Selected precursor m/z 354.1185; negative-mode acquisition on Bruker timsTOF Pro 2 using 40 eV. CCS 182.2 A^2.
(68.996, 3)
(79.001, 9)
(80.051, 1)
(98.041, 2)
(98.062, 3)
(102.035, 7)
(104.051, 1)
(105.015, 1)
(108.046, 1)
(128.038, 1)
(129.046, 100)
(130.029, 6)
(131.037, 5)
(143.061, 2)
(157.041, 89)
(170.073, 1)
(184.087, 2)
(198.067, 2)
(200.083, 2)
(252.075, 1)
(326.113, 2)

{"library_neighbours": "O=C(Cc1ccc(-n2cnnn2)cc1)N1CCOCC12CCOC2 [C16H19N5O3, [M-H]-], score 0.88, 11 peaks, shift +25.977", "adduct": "[M-H]-", "formula": "C15H16F3N5O2", "fragments": "130.029 C8H4NO-, 102.035 C7H4N-, 79.001 C2HF2O-", "groups": "amide; benzene ring; morpholine; trifluoromethyl", "smiles": "CC1C(C(F)(F)F)OCCN1C(=O)Cc1ccc(-n2cnnn2)cc1"}
